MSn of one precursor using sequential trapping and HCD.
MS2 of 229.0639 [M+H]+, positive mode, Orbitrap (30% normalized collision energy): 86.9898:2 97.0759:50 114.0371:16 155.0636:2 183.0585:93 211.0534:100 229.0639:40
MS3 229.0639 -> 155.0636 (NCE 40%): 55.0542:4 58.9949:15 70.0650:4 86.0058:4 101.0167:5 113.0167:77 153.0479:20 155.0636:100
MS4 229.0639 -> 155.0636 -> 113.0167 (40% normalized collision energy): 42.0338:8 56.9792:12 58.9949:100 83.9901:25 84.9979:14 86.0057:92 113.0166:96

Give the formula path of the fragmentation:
C9H13N2O3S+ -(C2H2O3)-> C7H11N2S+ -(C3H6)-> C4H5N2S+
Formula	C9H12N2O3S
Smiles	O=C(O)CC1SC(N2CCCC2)=NC1=O
